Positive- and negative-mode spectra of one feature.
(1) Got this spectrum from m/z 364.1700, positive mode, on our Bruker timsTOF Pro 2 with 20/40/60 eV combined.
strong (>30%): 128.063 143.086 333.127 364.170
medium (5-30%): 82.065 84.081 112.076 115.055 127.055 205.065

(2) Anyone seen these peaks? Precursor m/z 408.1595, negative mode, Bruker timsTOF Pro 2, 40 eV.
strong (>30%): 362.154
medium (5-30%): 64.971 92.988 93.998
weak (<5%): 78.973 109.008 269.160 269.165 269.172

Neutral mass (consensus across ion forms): 363.1627 from 364.1700 as [M+H]+; 363.1613 from 408.1595 as [M+HCOO]-
1. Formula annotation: C18H25N3O3S
2. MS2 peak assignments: from the [M+HCOO]- precursor, 362.154 C18H24N3O3S-; 109.008 CH5N2O2S-; 93.998 CH4NO2S-; 92.988 CH3NO2S-; 64.971 HO2S-
3. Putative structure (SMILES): CNS(=O)(=O)N1CCC(C(=O)N2CC3CCC2c2ccccc23)CC1
4. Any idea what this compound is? 4-[(1S,8S)-9-azatricyclo[6.2.2.0,2,7]dodeca-2,4,6-triene-9-carbonyl]-N-methylpiperidine-1-sulfonamide
